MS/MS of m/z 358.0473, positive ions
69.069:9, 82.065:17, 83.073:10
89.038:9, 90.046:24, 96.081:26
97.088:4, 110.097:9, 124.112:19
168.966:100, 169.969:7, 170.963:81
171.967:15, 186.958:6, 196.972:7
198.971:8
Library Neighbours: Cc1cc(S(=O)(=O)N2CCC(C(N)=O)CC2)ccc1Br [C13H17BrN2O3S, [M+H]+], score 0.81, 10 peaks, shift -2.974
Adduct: [M+H]+
Formula: C15H20BrNO2S
Fragments: 168.966 C7H6Br+; 124.112 C8H14N+; 110.097 C7H12N+; 96.081 C6H10N+; 90.046 C7H6+; 89.038 C7H5+; 83.073 C5H9N+; 82.065 C5H8N+
Smiles: Cc1ccc(S(=O)(=O)N(C2CC2)C(C)C2CC2)c(Br)c1
Name: 2-bromo-N-cyclopropyl-N-(1-cyclopropylethyl)-4-methylbenzene-1-sulfonamide
Instrument: Bruker timsTOF Pro 2
Collision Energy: 40 eV
Ccs: 162.6
